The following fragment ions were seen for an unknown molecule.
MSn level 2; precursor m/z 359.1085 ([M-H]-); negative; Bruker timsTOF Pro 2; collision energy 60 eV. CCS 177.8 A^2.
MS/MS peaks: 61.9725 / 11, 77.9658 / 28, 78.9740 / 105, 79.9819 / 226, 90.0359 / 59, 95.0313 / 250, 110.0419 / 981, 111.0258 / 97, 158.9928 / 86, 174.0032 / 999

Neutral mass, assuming [M-H]-: 359.1085 + 1.0073 = 360.1158 Da.
Elemental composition C15H21FN2O5S (+0.7 ppm, RDBE 6), picked from 107 formulas within 10 ppm.
Fragment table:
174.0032 C6H5FNO2S-, loss of C9H15NO3
158.9928 C6H4FO2S-, loss of C9H16N2O3
95.0313 C6H4F-, loss of C9H16N2O5S
79.9819 H2NO2S-, loss of C15H18FNO3
78.9740 HNO2S-, loss of C15H19FNO3
Cleaved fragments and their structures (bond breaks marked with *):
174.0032 *NS(=O)(=O)c1ccc(F)cc1
158.9928 *S(=O)(=O)c1ccc(F)cc1
95.0313 *c1ccc(F)cc1
79.9819 *NS(*)(=O)=O
Hence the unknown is O=C(CCCNS(=O)(=O)c1ccc(F)cc1)NC1(CO)CCOC1, corresponding to C15H21FN2O5S.
WARNING: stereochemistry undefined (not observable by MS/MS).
